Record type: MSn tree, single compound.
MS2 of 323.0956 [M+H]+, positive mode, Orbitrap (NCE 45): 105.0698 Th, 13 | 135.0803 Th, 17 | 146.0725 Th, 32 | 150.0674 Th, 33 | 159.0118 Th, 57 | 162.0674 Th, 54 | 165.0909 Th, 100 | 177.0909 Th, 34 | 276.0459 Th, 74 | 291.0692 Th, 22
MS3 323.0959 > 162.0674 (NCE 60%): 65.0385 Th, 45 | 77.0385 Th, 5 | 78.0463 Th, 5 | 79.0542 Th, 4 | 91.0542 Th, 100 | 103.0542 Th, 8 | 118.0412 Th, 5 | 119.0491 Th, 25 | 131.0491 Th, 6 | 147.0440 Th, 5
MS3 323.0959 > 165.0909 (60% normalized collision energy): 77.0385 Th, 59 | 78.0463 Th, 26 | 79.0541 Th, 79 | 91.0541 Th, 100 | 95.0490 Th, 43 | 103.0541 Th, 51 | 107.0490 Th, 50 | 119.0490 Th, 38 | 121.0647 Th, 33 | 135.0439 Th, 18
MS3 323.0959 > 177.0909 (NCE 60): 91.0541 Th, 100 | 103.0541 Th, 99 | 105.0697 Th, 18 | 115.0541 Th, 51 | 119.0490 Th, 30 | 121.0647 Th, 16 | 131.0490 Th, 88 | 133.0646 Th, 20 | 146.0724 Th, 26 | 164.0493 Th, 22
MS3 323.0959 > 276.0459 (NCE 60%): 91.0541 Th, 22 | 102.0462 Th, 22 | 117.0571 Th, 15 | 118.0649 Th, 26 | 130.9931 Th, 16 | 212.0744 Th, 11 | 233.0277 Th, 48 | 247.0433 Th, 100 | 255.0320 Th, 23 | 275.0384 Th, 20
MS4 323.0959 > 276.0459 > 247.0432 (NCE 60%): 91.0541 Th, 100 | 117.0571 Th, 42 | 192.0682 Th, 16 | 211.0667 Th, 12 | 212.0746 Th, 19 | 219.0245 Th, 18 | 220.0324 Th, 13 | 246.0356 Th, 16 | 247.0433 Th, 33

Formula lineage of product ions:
C16H17ClFN2O2+ -(C6H4ClFN2)-> C10H13O2+
C16H17ClFN2O2+ -(C5H4ClFN2)-> C11H13O2+
C16H17ClFN2O2+ -(C2H7O)-> C14H10ClFN2O+ -(CHO)-> C13H9ClFN2+
Neutral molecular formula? C16H16ClFN2O2
Molecular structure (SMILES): COc1cc2c(cc1OC)CN(c1ncc(Cl)cc1F)CC2
